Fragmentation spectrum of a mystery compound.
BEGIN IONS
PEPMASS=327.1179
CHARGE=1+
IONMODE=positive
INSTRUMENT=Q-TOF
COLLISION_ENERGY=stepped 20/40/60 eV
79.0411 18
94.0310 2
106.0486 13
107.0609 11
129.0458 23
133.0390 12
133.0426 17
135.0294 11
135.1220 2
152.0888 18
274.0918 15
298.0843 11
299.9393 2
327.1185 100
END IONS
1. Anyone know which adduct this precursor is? [M+H]+
2. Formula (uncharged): C13H13F3N6O
3. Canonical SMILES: N(CCC#N)(CCC(F)(F)F)C(=O)c1cnc2c(c1)nnn2C
4. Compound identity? N-(2-cyanoethyl)-3-methyl-N-(3,3,3-trifluoropropyl)-3H-[1,2,3]triazolo[4,5-b]pyridine-6-carboxamide
